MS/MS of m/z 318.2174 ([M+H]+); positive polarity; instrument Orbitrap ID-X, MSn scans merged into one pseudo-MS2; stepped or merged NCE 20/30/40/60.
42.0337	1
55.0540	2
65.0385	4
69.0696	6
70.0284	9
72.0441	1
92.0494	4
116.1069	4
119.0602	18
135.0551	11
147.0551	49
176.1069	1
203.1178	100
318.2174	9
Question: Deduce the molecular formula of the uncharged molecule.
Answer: C18H27N3O2
Question: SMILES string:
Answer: CC1COCCN(C(=O)Nc2ccccc2N2CCCCC2)C1
